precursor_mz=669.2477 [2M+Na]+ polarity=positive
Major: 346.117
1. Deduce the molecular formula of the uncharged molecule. C17H22ClNO3
2. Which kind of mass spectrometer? Bruker timsTOF Pro 2
3. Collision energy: 40 eV
4. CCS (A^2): 247.9
